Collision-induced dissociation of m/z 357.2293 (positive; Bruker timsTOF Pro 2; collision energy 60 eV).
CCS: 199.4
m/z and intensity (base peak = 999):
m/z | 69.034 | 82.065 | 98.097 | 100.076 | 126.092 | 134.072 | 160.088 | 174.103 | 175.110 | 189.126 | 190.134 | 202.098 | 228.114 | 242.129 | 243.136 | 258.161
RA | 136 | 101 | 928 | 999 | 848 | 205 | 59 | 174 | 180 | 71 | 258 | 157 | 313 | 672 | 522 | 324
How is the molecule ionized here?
[M+H]+
Candidate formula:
C20H28N4O2
Structural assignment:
CC(CC(=O)Nc1ccc2[nH]c(C(C)(C)C)nc2c1)N1CCCCC1=O
